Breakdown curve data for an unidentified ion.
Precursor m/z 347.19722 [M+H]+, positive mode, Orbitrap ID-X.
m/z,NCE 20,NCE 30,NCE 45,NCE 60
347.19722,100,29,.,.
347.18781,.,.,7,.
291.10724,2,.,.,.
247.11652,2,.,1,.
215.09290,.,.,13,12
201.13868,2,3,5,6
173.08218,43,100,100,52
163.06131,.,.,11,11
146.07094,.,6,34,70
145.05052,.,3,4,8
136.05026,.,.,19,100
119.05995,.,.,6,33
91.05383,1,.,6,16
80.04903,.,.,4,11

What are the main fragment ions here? 173.08218 C9H9N4+, 146.07094 C8H8N3+, 119.05995 C7H7N2+. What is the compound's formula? C20H22N6. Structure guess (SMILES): CC(C)(C)c1nc2ccccc2n1C1CN(c2nccn3nccc23)C1.
